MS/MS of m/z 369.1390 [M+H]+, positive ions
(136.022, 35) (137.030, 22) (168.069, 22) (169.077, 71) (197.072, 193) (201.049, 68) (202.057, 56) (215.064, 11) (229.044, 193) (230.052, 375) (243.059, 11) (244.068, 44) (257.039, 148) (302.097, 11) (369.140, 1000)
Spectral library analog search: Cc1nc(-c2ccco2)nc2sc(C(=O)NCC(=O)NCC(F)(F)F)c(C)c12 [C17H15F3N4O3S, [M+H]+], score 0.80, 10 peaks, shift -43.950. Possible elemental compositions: C15H23ClF2N2O4 (+0.8 ppm), C11H22ClFN8OS (+2.0 ppm), C19H20N4O2S (+2.8 ppm), C12H23ClFN6O2P (+6.7 ppm); 102 CHNOPSFCl formulas within 10 ppm. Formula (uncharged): C19H20N4O2S. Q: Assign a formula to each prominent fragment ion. 257.039 C13H9N2O2S+, 230.052 C12H10N2OS+, 229.044 C12H9N2OS+, 202.057 C11H10N2S+, 201.049 C11H9N2S+. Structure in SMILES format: c1(-c2ccco2)nc(C)c2c(C)c(C(=O)N(CC)CC(C)C#N)sc2n1. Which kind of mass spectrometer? Bruker timsTOF Pro 2. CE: 20/40/60 eV combined. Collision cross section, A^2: 189.5.
